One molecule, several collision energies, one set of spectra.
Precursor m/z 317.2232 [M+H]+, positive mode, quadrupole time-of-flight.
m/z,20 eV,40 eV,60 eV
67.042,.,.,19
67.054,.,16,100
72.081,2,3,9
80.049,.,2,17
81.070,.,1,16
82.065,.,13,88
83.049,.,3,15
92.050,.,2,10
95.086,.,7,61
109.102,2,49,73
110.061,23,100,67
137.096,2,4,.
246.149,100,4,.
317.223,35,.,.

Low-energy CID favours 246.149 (C15H20NO2+), whereas high-energy CID favours 67.054 (C5H7+).
Q: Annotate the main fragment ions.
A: 246.149 C15H20NO2+; 110.061 C6H8NO+; 109.102 C8H13+; 95.086 C7H11+; 83.049 C5H7O+; 82.065 C5H8N+; 81.070 C6H9+; 80.049 C5H6N+
Q: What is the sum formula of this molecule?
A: C19H28N2O2
Q: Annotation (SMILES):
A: O=C(CC1CC2CCC1C2)NCC(c1ccco1)N1CCCC1
